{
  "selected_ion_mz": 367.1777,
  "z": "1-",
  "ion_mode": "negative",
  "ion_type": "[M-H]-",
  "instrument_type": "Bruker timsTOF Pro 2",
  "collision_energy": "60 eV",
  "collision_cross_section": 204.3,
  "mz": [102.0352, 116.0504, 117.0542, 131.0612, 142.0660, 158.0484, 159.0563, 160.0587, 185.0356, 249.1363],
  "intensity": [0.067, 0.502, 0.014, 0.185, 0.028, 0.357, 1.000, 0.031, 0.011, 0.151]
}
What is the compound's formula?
C20H24N4O3
In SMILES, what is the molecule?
O=C(Nc1nc(-c2ccccc2)co1)C1CCN(C(=O)N2CCCC2)CC1
What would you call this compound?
N-(4-phenyl-1,3-oxazol-2-yl)-1-(pyrrolidine-1-carbonyl)piperidine-4-carboxamide
